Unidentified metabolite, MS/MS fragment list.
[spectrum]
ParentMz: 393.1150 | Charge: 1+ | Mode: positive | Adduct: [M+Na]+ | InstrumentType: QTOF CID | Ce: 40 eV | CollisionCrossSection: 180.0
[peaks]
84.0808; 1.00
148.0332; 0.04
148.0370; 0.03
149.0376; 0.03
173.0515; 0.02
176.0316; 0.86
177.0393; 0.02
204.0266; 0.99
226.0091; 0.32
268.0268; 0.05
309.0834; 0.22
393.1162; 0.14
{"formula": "C16H17F3N4O3", "smiles": "Cc1nc(C2CCCCN2C(=O)Cn2cccc(C(F)(F)F)c2=O)no1"}
